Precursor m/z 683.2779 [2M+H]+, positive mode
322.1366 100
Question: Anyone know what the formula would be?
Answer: C16H18F3N3O2
Question: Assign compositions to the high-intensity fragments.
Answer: 322.1366 C16H18F2N3O2+
Question: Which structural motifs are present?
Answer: amide, lactam, aniline nitrogen, benzene ring, piperazine, trifluoromethyl
Question: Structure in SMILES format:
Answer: O=C1CCC(C(=O)N2CCN(c3ccc(C(F)(F)F)cc3)CC2)N1
Question: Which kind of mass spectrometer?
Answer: Bruker timsTOF Pro 2
Question: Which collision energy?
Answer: 40 eV
Question: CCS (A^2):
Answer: 247.6
